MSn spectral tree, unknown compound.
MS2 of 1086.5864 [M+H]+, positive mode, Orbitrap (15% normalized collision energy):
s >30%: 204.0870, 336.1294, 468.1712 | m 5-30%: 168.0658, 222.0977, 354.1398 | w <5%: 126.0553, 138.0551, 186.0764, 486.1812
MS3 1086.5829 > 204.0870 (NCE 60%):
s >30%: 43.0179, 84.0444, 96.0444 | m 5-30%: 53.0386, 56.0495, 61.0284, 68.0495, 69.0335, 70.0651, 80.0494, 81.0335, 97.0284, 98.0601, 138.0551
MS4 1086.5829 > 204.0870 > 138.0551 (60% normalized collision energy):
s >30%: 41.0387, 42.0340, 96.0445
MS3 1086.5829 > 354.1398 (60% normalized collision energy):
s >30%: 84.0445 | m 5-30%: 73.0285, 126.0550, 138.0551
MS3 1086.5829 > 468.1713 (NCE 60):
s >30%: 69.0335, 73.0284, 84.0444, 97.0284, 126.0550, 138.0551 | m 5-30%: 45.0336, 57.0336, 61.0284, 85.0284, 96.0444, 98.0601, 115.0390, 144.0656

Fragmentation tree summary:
C54H88NO21+ -(C36H58O8)-> C18H30NO13+
{"formula": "C54H87NO21", "smiles": "CC(=O)NC1C(OC2CCC3(C)C(CCC4(C)C3CC=C3C5CC(C)(C)CCC5(C(=O)OC5OC(CO)C(O)C(O)C5O)CCC34C)C2(C)C)OC(COC2OCC(O)C(O)C2OC2OCC(O)C(O)C2O)C(O)C1O"}
